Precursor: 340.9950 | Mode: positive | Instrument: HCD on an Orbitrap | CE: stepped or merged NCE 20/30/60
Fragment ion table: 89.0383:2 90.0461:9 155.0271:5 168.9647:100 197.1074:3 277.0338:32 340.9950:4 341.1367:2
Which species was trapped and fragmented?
[M+H]+
Give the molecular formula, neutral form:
C13H13BrN2O2S
Top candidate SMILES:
c1cc(NS(=O)(=O)Cc2ccc(Br)cc2)ncc1C
